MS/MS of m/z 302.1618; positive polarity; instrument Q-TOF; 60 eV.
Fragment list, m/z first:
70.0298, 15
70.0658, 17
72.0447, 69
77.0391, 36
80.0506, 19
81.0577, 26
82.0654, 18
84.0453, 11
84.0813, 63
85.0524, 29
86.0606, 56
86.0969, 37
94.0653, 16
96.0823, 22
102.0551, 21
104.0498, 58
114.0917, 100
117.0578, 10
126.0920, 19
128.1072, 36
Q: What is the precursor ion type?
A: [M+H]+
Q: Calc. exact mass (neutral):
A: 301.1539
Q: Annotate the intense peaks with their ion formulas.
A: 128.1072 C7H14NO+, 114.0917 C6H12NO+, 86.0969 C5H12N+, 86.0606 C4H8NO+, 85.0524 C2H5N4+, 84.0813 C5H10N+, 77.0391 C6H5+, 72.0447 C3H6NO+
Q: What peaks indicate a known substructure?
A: 77.0391 = phenyl
Q: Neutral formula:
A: C15H19N5O2
Q: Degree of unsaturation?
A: 9
Q: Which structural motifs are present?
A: amide, benzene ring, morpholine
Q: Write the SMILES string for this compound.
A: CC1(C)COCCN1C(=O)Cn1nnc(-c2ccccc2)n1
